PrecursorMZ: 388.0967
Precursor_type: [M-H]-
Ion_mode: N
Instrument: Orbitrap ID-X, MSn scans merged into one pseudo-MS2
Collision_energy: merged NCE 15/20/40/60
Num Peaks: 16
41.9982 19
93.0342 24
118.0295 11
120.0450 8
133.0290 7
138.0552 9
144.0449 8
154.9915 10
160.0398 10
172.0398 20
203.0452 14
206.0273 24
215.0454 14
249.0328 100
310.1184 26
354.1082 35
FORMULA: C18H19N3O5S
NEUTRAL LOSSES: H2S (hydrogen sulfide) to 354.1082
DIAGNOSTIC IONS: 41.9982 = cyanate
CLASS: Beta lactams
SMILES: CC=CC1=C(C(=O)O)N2C(=O)C(NC(=O)C(N)c3ccc(O)cc3)C2SC1
NAME: Cefprozil
